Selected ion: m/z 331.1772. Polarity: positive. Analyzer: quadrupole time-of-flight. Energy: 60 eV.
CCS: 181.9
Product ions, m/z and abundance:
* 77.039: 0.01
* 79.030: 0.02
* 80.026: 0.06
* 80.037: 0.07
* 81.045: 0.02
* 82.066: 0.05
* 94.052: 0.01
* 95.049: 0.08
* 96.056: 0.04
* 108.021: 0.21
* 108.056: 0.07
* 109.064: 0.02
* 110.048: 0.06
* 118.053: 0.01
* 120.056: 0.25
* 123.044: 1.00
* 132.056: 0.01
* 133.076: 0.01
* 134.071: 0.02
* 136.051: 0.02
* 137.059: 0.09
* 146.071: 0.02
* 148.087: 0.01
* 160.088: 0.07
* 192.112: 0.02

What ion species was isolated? [M+H]+. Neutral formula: C17H22N4O3. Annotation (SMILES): CCc1occc1C(=O)NCC1CC(OC)CN1c1ccncn1.
